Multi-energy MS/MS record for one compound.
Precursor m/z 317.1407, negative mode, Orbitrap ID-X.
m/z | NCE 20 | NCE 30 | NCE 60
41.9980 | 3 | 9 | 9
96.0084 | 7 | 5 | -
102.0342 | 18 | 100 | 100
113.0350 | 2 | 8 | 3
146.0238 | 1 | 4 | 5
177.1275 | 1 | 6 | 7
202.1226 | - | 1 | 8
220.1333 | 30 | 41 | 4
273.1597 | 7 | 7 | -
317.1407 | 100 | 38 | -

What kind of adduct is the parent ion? [M-H]-
Formula: C19H18N4O
Translate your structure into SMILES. CC(C)n1cnc2cc(CNC(=O)c3ccc(C#N)cc3)ccc21
What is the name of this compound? 4-CYANO-N-{[1-(PROPAN-2-YL)-1H-1,3-BENZODIAZOL-5-YL]METHYL}BENZAMIDE
